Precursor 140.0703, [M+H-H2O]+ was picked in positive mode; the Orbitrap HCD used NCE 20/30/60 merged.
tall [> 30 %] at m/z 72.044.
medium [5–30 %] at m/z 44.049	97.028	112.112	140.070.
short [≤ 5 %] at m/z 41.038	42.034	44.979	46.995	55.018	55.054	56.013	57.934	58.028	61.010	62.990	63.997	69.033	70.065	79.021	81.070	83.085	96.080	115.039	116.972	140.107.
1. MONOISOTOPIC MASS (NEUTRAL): 157.0739
2. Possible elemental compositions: C7H11NO3 (-1.9 ppm)
3. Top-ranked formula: C7H11NO3
4. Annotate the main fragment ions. 97.028 C5H5O2+; 72.044 C3H6NO+; 44.049 C2H6N+
5. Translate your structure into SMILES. CN(C)C(=O)C1(C(=O)O)CC1
6. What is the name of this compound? 1-(dimethylcarbamoyl)cyclopropane-1-carboxylic acid
